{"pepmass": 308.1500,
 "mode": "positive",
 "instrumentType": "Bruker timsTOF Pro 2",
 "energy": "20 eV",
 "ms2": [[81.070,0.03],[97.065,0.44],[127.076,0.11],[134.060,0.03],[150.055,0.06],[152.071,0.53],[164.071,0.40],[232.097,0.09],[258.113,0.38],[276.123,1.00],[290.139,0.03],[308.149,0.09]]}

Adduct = [M+H]+
Fragments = 276.123 C15H18NO4+; 152.071 C8H10NO2+; 97.065 C6H9O+
Neutral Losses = CH4O (methanol) to 276.123
Formula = C16H21NO5
Rdbe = 7
Groups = carboxylic acid; amide; methoxy; benzene ring
Smiles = COCc1cc(NC(=O)C2CCOC(C)C2)cc(C(=O)O)c1
